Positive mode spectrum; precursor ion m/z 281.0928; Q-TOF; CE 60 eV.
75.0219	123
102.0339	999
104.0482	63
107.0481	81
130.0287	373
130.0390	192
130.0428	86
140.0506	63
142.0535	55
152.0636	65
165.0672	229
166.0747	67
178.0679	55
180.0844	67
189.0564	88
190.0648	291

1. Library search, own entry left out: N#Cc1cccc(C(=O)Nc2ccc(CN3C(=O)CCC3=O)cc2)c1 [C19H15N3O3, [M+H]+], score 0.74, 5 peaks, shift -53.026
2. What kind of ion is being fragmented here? [M+H]+
3. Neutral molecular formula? C16H12N2O3
4. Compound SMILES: N#Cc1cccc(C(=O)Nc2cccc(CC(=O)O)c2)c1
5. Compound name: 2-[3-(3-cyanobenzamido)phenyl]acetic acid
